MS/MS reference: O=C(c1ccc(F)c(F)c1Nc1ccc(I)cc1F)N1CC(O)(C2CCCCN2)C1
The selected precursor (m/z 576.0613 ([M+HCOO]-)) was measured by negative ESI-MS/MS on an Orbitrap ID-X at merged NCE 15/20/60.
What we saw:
mass | Relative intensity [%]
--- | ---
126.9043 | 100
235.9366 | 18
293.1095 | 10
404.9697 | 3
530.0530 | 11
